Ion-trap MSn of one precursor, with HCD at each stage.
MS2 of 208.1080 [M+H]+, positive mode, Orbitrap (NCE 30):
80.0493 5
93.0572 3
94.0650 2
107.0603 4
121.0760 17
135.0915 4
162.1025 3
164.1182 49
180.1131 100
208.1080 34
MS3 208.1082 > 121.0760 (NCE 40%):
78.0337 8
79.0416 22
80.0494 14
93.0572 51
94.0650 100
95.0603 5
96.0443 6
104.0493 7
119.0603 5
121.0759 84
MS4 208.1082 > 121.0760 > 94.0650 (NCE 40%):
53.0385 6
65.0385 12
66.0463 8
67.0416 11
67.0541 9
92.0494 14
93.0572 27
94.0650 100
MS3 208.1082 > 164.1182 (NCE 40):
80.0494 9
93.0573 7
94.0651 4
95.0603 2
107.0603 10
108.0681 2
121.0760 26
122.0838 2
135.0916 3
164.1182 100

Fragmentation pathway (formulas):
C10H14N3O2+ -(C3H5NO2)-> C7H9N2+ -(CHN)-> C6H8N+
C10H14N3O2+ -(CO2)-> C9H14N3+
- Suggest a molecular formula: C10H13N3O2
- Tentative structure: O=C(O)c1cc(N2CCNCC2)ccn1
